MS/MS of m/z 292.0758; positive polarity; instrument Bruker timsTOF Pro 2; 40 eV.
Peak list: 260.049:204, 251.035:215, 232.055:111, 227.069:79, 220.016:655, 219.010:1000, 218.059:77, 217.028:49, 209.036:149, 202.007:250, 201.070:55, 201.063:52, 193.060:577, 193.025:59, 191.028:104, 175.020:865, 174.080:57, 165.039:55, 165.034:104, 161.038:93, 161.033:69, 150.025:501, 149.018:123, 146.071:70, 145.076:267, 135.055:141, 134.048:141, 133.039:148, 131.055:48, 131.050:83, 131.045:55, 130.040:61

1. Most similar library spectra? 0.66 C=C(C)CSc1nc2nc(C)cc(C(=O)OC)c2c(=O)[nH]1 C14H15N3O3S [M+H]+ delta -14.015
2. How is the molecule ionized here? [M+H]+
3. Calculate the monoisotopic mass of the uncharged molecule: 291.0678
4. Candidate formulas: C21H9NO (+0.4 ppm), C13H11ClFN5 (-0.6 ppm), C13H13N3O3S (+2.6 ppm), C9H17F3NO2PS (+5.3 ppm), C7H16Cl2FN5O2 (+6.9 ppm); 48 CHNOPSFCl formulas within 10 ppm
5. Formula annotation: C13H13N3O3S
6. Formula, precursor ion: C13H14N3O3S+
7. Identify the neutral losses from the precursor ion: CH4O (methanol) to 260.049
8. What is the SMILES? C=CCSc1nc2nc(C)cc(C(=O)OC)c2c(=O)[nH]1
